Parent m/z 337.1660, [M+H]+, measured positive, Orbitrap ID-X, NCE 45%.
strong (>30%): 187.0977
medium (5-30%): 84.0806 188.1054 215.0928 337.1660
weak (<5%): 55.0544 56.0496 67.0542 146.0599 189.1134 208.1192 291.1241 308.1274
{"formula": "C19H20N4O2", "smiles": "CCOc1ccccc1C(=O)NCc1cc(-c2ccncc2)nn1C"}
